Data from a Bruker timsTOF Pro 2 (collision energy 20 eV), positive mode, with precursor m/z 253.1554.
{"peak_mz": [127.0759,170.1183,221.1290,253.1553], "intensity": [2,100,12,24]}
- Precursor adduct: [M+H]+
- Possible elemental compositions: C13H20N2O3 (+2.9 ppm), C11H17FN6 (-6.9 ppm), C7H21N6O2P (+7.0 ppm); 10 CHNOPSFCl formulas within 10 ppm
- Deduce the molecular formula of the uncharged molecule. C13H20N2O3
- Annotation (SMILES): C(=O)(OC)C1CCN(Cc2ncc(C)o2)CC1C
- Compound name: methyl 3-methyl-1-[(5-methyl-1,3-oxazol-2-yl)methyl]piperidine-4-carboxylate
